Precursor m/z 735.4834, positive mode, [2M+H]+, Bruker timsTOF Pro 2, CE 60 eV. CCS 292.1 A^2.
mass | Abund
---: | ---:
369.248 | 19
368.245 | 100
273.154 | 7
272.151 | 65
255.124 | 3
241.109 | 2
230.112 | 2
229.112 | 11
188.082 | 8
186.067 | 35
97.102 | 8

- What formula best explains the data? C21H29N5O
- Formula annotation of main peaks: 368.245 C21H30N5O+; 272.151 C14H18N5O+; 188.082 C10H10N3O+; 186.067 C10H8N3O+; 97.102 C7H13+
- Which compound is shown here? 1-[5-(1-methyl-1H-pyrazol-4-yl)pyridine-3-carbonyl]-4-(4-methylcyclohexyl)piperazine
- Structure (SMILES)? CC1CCC(N2CCN(C(=O)c3cncc(-c4cnn(C)c4)c3)CC2)CC1
